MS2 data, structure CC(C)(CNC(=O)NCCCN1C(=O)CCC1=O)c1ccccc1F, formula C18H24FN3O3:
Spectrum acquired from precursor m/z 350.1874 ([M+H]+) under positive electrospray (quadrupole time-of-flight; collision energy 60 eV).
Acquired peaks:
abundant, above 30% of base peak: 84.044, 109.046, 112.040, 140.071. less abundant, 5-30%: 112.076. low abundance, below 5%: 83.029, 103.055, 123.023, 123.063.
CCS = 182.3
